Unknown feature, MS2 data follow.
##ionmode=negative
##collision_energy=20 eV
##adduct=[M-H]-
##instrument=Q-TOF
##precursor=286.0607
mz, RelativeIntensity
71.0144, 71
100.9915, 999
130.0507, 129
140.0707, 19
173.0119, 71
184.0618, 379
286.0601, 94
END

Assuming [M-H]-, subtracting the adduct gives 286.0607 + 1.0073 = 287.0680 Da for the neutral.
Elemental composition C11H14ClN3O4 (+2.4 ppm, RDBE 6), picked from 42 formulas within 10 ppm.
Product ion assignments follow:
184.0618 C8H10NO4-, loss of C3H3ClN2
130.0507 C5H8NO3-, loss of C6H5ClN2O
100.9915 C3H2ClN2-, loss of C8H11NO4
71.0144 C3H3O2-, loss of C8H10ClN3O2
Our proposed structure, O=C(O)C1COCCN1C(=O)CCn1cc(Cl)cn1, matches the formula C11H14ClN3O4.
